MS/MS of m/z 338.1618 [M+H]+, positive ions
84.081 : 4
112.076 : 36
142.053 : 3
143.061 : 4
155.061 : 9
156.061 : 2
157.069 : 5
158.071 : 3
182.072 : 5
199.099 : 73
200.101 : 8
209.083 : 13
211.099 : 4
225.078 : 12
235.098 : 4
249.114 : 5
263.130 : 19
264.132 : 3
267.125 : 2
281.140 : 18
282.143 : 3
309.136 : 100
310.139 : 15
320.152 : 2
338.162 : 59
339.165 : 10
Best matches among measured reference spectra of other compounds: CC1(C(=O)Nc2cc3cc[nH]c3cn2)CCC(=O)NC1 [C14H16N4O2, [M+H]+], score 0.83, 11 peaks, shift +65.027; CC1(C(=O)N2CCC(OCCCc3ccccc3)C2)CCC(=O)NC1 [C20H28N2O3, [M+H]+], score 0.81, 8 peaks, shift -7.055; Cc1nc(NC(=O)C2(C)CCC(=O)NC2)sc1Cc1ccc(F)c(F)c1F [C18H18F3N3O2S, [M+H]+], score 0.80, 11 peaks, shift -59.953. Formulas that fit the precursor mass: C18H19N5O2 (+1.9 ppm), C13H17F2N9 (-8.8 ppm), C15H20F5N3 (-9.5 ppm); 38 CHNOPSFCl formulas within 10 ppm. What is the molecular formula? C18H19N5O2. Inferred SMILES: Cc1cc(NC(=O)C2(C)CCC(=O)NC2)nn1-c1cccc(C#N)c1. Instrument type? Bruker timsTOF Pro 2. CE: stepped 20/40/60 eV. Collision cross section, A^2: 191.4.
